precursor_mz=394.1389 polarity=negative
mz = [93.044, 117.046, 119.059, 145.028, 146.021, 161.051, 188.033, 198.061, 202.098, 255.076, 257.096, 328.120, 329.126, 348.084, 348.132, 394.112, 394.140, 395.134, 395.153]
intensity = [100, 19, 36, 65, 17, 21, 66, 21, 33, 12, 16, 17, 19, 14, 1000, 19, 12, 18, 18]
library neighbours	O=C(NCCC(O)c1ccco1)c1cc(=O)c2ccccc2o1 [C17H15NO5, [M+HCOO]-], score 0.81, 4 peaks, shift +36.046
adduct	[M+HCOO]-
formula	C18H18F3N3O
neutral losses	CH2O2 (formic acid from the adduct) to 348.132
rdbe	10
groups	amide, benzene ring, pyridine, piperidine, trifluoromethyl
smiles	O=C(c1ccc(C(F)(F)F)cc1)N1CCC(Nc2cccnc2)CC1
instrument	Bruker timsTOF Pro 2
collision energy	20/40/60 eV combined
ccs	203.9
